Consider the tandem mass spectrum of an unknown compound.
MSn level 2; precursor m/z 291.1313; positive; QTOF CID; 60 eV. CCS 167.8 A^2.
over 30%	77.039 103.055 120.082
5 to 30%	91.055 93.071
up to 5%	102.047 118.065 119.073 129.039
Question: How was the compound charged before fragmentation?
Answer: [M+H]+
Question: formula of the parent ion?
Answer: C16H17F2N2O+
Question: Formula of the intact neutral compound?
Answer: C16H16F2N2O
Question: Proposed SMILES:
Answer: C(=O)(C(N)Cc1ccccc1)N(C)c1ccc(F)c(F)c1
